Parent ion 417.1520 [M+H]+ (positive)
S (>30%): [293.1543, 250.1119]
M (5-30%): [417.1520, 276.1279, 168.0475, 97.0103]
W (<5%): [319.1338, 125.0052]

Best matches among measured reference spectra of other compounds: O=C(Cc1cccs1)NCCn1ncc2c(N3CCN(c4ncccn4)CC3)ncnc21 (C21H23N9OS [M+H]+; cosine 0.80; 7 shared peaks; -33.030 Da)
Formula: C19H24N6OS2
Can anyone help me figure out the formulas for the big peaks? 293.1543 C13H21N6S+, 276.1279 C13H18N5S+, 250.1119 C11H16N5S+
Which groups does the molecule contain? amide; thioether; piperidine; thiophene; pyrazole; pyrimidine
Output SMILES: C(=O)(Cc1cccs1)NCCn1ncc2c(N3CCCCC3)nc(SC)nc21
Which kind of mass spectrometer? Orbitrap ID-X
Energy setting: 45% (normalized)
